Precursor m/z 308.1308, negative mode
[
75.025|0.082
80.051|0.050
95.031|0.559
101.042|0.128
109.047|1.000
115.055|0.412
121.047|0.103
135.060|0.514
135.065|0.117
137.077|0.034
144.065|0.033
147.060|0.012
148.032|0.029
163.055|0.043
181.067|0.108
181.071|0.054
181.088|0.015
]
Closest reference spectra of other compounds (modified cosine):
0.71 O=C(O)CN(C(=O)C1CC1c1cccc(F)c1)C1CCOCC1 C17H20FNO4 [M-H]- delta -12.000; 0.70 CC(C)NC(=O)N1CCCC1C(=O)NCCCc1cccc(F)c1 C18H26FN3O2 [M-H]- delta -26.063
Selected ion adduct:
[M-H]-
Q: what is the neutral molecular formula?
C16H20FNO4
Precursor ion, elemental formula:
C16H19FNO4-
Structure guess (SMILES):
CC(Cc1cccc(F)c1)C(=O)N1CCOC(CC(=O)O)C1
Which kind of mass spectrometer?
Bruker timsTOF Pro 2
CE:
60 eV
CCS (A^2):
172.8
